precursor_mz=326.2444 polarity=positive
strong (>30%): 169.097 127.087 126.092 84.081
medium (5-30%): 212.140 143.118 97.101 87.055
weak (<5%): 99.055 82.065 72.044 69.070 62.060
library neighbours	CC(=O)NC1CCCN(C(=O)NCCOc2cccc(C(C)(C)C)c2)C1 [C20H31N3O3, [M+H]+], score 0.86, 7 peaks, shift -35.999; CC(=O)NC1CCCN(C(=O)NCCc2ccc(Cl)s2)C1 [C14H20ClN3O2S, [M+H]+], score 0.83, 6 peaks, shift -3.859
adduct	[M+H]+
neutral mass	325.2365
formula	C17H31N3O3
diagnostic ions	84.081 = tetrahydropyridinium (piperidine type)
smiles	CC(=O)N1CCC(NC(=O)NCCOC2CCCCC2C)CC1
instrument	Bruker timsTOF Pro 2
collision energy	40 eV
ccs	183.6
